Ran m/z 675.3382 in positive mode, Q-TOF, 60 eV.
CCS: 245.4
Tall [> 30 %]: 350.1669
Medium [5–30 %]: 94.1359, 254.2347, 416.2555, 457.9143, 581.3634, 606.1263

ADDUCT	[2M+Na]+
FORMULA	C18H22N4O2
